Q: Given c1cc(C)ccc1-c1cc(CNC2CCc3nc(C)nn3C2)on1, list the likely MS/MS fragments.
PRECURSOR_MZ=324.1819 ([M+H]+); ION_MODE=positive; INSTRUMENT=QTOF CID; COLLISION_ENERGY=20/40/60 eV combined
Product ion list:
tall (> 30 %): 324.1825 [C18H22N5O+],136.0876 [C7H10N3+]
medium (5–30 %): 172.0762 [C11H10NO+],144.0814 [C10H10N+],118.0658 [C8H8N+],91.0546 [C7H7+],165.1140 [C8H13N4+]
Collision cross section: 177.1
